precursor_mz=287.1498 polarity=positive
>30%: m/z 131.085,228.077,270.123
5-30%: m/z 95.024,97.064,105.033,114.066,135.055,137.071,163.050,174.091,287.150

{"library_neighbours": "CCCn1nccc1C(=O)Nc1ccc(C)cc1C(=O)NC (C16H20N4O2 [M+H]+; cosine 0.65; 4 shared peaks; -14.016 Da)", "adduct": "[M+H]+", "formula": "C15H18N4O2", "rdbe": "9", "groups": "amide, benzene ring, pyrazole", "smiles": "Cc1ccc(C(N)=O)cc1NC(=O)c1cnn(C(C)C)c1", "instrument": "Orbitrap ID-X", "collision_energy": "NCE 30"}
